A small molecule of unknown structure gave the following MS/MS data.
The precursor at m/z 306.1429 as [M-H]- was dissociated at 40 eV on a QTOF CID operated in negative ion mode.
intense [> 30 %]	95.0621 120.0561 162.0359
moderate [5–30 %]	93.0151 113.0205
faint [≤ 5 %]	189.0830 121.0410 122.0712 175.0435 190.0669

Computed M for [M-H]-: 306.1429 + 1.0073 = 307.1502
Elemental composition C16H19F2N3O (+1.8 ppm, RDBE 8), picked from 21 formulas within 10 ppm.
Reading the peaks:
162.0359 C9H5FNO-, loss of C7H13FN2
121.0410 C6H5N2O-, loss of C10H13F2N
120.0561 C6H6N3-, loss of C10H12F2O
113.0205 C6H3F2-, loss of C10H15N3O
93.0151 C6H2F-, loss of C10H16FN3O
Annotated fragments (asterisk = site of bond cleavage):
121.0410 *C(=O)Cc1cc(C)[nH]n1
113.0205 *c1ccc(F)cc1F
Everything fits CCCC(NC(=O)Cc1cc(C)[nH]n1)c1ccc(F)cc1F, a C16H19F2N3O molecule.
Positional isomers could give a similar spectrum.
